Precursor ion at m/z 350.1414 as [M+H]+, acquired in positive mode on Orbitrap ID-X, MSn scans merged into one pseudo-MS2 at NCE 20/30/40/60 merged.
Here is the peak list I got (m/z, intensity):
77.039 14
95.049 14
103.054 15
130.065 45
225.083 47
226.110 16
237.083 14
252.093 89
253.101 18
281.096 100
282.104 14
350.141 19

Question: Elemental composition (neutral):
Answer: C19H16FN5O
Question: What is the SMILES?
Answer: Cc1c(-c2ccc3c(c2)CN(C2CC2)C3=O)nnn1-c1cccnc1F
Question: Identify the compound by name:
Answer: CFMTI
